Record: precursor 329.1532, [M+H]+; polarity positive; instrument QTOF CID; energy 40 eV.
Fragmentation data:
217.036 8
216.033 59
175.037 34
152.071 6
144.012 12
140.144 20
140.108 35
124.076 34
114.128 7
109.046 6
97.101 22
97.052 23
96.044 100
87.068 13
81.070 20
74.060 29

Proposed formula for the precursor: C15H25N2O4S+. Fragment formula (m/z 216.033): C8H10NO4S+. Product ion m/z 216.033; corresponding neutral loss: C7H15N. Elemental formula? C15H24N2O4S. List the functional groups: amide; sulfone. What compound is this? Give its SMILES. Cc1cc(CS(=O)(=O)C(C)C(=O)NCC2CCCCC2)no1. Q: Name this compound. N-(cyclohexylmethyl)-2-[(5-methyl-1,2-oxazol-3-yl)methanesulfonyl]propanamide.
